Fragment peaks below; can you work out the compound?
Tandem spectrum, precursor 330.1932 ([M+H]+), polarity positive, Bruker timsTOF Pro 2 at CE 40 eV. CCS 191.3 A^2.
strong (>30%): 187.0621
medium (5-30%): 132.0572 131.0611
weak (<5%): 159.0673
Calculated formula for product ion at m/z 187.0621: C9H7N4O+
Precursor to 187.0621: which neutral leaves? C8H17NO
Give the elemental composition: C17H23N5O2
What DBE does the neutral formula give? 9
Structural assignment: COC1CCN(C(=O)Nc2cnn(-c3ccncc3)c2)CC1(C)C
